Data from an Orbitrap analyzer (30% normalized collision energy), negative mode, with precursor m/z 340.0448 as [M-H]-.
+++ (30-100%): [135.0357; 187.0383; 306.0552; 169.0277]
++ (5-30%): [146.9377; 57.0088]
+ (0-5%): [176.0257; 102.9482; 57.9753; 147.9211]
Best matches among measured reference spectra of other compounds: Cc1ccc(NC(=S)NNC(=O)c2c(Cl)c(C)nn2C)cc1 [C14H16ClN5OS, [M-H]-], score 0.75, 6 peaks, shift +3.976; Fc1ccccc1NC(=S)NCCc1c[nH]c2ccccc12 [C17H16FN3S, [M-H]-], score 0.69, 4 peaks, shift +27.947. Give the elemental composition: C13H13ClFN5OS. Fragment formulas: 187.0383 C6H8ClN4O-, 57.0088 CHN2O-. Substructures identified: amide, aniline nitrogen, benzene ring, pyrazole, aryl fluoride, aryl chloride. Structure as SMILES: Cc1c(Cl)c(C(=O)NNC(=S)Nc2ccc(F)cc2)nn1C.
